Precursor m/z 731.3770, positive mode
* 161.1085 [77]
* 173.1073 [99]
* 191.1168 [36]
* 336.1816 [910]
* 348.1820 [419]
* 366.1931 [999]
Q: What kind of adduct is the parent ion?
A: [2M+H]+
Q: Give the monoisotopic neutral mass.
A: 365.1852
Q: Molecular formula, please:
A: C20H23N5O2
Q: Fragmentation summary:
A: 366.1931 C20H24N5O2+, 348.1820 C20H22N5O+, 336.1816 C19H22N5O+
Q: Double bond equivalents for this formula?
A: 12
Q: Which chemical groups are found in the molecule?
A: amide; benzene ring; imidazole; pyrazole
Q: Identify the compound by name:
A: 2-(1H-indazol-6-yl)-1-{1-methyl-1,5,6,7-tetrahydrospiro[imidazo[4,5-c]pyridine-4,4'-oxan]-5-yl}ethan-1-one
Q: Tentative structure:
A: C1CC2(CCO1)c1ncn(C)c1CCN2C(=O)Cc1ccc2cn[nH]c2c1
Q: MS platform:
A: Bruker timsTOF Pro 2
Q: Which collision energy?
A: 60 eV
Q: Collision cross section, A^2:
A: 261.8
